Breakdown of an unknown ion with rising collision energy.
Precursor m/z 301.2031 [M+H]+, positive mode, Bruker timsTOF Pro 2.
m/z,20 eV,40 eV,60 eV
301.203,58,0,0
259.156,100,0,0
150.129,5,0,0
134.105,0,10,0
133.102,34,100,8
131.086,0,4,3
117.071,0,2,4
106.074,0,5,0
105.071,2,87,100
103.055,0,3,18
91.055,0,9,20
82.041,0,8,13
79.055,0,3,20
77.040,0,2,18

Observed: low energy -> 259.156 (C14H19N4O+) base peak; high energy -> 105.071 (C8H9+) base peak.
- Dominant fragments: 259.156 C14H19N4O+, 133.102 C10H13+, 105.071 C8H9+, 103.055 C8H7+, 91.055 C7H7+, 82.041 C3H4N3+, 79.055 C6H7+, 77.040 C6H5+
- From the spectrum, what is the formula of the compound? C17H24N4O
- Assigned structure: CCc1ccc(CCNC(=O)Cc2nncn2C(C)C)cc1
